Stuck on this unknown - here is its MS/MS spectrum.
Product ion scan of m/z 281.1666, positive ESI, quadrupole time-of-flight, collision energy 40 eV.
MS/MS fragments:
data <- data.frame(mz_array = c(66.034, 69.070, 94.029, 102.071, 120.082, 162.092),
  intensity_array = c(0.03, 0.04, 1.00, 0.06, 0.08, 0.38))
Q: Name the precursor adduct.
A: [M+H]+
Q: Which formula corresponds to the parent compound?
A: C15H21FN2O2
Q: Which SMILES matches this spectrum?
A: O=C(c1cccn1C1CCCC1)N1CC(F)CC1CO
Q: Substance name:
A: [(2S,4S)-1-(1-cyclopentyl-1H-pyrrole-2-carbonyl)-4-fluoropyrrolidin-2-yl]methanol
